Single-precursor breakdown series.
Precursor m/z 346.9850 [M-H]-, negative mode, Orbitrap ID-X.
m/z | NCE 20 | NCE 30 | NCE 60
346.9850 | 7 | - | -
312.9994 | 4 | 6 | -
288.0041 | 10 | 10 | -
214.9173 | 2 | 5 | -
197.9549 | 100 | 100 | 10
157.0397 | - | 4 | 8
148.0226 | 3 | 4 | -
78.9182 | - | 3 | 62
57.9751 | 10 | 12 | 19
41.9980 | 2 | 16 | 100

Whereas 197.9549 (C7H5BrNO-) is the most intense fragment under gentle conditions, 41.9980 (CNO-) prevails under harsh ones.
Identify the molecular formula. C15H13BrN2OS
Proposed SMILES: O=C(NC(=S)NCc1ccccc1)c1ccc(Br)cc1
